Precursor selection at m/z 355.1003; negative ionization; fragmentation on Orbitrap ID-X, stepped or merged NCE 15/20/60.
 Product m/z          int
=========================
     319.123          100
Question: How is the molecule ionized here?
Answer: [M+Cl]-
Question: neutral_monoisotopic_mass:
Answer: 320.1307
Question: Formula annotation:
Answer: C15H20N4O2S
Question: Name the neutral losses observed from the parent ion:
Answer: ClH (hydrogen chloride) to 319.123
Question: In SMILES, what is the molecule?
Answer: Cc1nn(C)cc1S(=O)(=O)NCC1Cc2ccccc2CN1
